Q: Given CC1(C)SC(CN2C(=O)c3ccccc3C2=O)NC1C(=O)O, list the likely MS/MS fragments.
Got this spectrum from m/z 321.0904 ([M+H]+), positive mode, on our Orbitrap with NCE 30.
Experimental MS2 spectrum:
{"peak_mz": [70.0650, 87.0261, 102.0370, 104.0527, 115.0210, 116.0704, 128.0527, 133.0317, 171.0553, 174.0563, 189.0658, 190.0499, 204.0116, 241.0974, 275.0852, 321.0901], "h": [3, 19, 3, 7, 15, 3, 6, 4, 26, 5, 100, 5, 3, 3, 40, 11], "label": ["C4H8N+", "C4H7S+", "C4H8NS+", "C4H10NS+", "C5H7OS+", "C5H10NO2+", "C6H10NS+", "C5H9O2S+", "C10H7N2O+", "", "C10H9N2O2+", "", "C10H6NO2S+", "C14H13N2O2+", "C14H15N2O2S+", "C15H17N2O4S+"]}
